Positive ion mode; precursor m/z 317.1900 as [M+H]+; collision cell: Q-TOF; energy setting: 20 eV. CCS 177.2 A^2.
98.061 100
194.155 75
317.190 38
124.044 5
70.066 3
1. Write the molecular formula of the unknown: C15H28N2O3S
2. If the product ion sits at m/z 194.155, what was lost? C3H9NO2S
3. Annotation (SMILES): CS(=O)(=O)CCNC(=O)N1CCCC1CC1CCCCC1
